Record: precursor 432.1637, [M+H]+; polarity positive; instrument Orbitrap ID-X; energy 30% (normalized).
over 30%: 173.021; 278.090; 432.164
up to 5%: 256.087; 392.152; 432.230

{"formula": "C21H20F3N5O2", "rdbe": "13", "groups": "amide; benzene ring; pyrazole; pyrimidine; trifluoromethyl", "smiles": "CC(C)c1cc(=O)nc(-n2nc(C3CC3)cc2NC(=O)c2ccccc2C(F)(F)F)[nH]1"}
